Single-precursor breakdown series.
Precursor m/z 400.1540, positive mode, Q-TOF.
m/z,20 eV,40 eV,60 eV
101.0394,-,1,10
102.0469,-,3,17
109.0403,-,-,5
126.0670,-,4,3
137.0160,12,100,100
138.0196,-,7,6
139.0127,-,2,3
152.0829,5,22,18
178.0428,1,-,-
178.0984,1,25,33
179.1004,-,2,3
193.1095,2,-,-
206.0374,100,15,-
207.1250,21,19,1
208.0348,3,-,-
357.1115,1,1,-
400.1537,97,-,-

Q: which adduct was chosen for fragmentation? [M+H]+
Fragment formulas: 206.0374 C11H9ClNO+, 178.0984 C9H12N3O+
What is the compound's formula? C20H22ClN5O2
Best-matching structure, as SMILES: COc1ccnc(N2CCN(Cc3nc(C)c(-c4ccc(Cl)cc4)o3)CC2)n1
